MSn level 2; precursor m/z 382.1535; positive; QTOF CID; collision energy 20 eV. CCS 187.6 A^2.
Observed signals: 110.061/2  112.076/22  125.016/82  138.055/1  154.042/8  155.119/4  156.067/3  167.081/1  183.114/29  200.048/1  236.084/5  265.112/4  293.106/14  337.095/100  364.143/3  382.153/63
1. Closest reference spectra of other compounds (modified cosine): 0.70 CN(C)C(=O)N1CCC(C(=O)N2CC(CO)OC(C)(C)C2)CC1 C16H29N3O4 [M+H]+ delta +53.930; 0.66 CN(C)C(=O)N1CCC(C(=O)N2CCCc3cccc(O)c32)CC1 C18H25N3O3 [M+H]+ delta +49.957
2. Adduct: [M+H]+
3. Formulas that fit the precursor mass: C15H25ClFN3O5 (-1.2 ppm), C18H24ClN3O4 (+1.8 ppm), C16H20FN5O5 (+3.6 ppm), C14H22F3N5O2S (+4.2 ppm), C14H25F5NO3P (-7.9 ppm); 95 CHNOPSFCl formulas within 10 ppm
4. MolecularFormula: C18H24ClN3O4
5. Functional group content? carboxylic acid, amide, urea, benzene ring, piperidine, aryl chloride
6. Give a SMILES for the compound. CN(C)C(=O)N1CCC(C(=O)N(CC(=O)O)Cc2ccc(Cl)cc2)CC1
7. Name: 2-{N-[(4-chlorophenyl)methyl]-1-[1-(dimethylcarbamoyl)piperidin-4-yl]formamido}acetic acid
